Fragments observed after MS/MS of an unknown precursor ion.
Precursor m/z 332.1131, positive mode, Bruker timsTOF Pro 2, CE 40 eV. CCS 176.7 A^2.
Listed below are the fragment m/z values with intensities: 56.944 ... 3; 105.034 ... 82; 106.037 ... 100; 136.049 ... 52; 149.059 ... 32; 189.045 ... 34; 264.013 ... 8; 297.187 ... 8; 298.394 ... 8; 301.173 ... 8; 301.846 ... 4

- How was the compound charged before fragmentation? [M+Na]+
- Deduce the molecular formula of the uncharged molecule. C15H20ClN3O2
- Functional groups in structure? benzene ring, aryl chloride
- Best-matching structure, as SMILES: Clc1cccc(OCCn2c(C)nn(C(C)(C)C)c2=O)c1
- Structure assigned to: 1-tert-butyl-4-[2-(3-chlorophenoxy)ethyl]-3-methyl-4,5-dihydro-1H-1,2,4-triazol-5-one
